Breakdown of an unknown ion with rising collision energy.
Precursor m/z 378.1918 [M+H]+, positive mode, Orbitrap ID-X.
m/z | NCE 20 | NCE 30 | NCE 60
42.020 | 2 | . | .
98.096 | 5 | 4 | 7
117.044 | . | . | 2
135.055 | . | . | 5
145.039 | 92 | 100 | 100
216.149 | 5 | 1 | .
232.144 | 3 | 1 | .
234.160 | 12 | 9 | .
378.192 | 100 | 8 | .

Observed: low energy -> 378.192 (C21H24N5O2+) base peak; high energy -> 145.039 (C8H5N2O+) base peak.
Question: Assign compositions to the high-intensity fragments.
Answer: 234.160 C13H20N3O+, 145.039 C8H5N2O+
Question: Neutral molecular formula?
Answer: C21H23N5O2
Question: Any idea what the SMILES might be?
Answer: O=C(c1ccc2nc[nH]c2c1)N1CCC(Cn2nc3c(cc2=O)CCC3)CC1
